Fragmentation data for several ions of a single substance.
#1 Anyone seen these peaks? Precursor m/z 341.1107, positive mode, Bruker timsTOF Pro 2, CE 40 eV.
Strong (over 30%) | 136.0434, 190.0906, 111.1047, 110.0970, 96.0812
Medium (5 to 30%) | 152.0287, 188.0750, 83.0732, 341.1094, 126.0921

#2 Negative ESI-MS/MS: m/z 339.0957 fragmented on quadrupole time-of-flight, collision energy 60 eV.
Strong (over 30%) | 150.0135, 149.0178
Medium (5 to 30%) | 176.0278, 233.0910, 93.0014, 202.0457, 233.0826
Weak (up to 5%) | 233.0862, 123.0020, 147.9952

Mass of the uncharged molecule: 340.1034 from 341.1107 as [M+H]+, 340.1030 from 339.0957 as [M-H]-.
{"formula": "C14H20N4O2S2", "fragments": "from the [M+H]+ precursor, 190.0906 C8H16NO2S+, 136.0434 C4H10NO2S+, 111.1047 C7H13N+, 110.0970 C7H12N+, 96.0812 C6H10N+", "smiles": "CS(=O)(=O)CCN1CCC(Nc2ncnc3ccsc23)CC1"}
